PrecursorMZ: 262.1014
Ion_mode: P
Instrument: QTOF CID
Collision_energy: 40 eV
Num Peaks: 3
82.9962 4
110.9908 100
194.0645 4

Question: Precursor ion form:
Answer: [M+H]+
Question: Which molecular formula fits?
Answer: C13H15N3OS
Question: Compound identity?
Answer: 3-(1H-imidazol-1-yl)-1-(thiophene-3-carbonyl)piperidine
Question: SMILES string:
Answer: O=C(c1ccsc1)N1CCCC(n2ccnc2)C1
